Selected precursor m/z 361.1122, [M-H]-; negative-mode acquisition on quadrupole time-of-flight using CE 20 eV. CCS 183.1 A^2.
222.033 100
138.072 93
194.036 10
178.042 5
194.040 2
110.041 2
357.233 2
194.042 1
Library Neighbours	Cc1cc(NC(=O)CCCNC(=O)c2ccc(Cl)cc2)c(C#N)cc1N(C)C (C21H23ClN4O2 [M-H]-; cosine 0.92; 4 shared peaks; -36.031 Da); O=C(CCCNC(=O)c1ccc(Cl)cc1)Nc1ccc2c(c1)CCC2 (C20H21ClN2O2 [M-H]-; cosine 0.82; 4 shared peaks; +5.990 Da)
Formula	C19H20ClFN2O2
Fragments	222.033 C11H9ClNO2-, 178.042 C10H9ClN-, 138.072 C8H9FN-
Rdbe	10
Groups	amide; benzene ring; aryl fluoride; aryl chloride
Smiles	CCN(C(=O)CCCNC(=O)c1ccc(Cl)cc1)c1ccc(F)cc1
